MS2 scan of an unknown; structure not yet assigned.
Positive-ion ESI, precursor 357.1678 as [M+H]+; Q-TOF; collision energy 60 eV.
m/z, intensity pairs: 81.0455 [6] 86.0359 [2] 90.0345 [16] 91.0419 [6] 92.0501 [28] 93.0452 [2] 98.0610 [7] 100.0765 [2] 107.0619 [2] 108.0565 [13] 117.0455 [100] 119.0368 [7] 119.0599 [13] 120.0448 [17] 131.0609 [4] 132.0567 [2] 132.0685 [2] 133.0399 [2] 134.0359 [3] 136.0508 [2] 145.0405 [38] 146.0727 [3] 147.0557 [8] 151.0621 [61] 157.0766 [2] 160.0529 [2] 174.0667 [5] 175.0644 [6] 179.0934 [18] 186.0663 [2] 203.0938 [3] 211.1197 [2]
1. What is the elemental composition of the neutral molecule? C17H20N6O3
2. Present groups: amide, methoxy, pyridine, pyrrolidine, imidazole
3. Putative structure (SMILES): CCn1c(C2CC(OC)CN2C(=O)c2ccc3cncn3c2)n[nH]c1=O
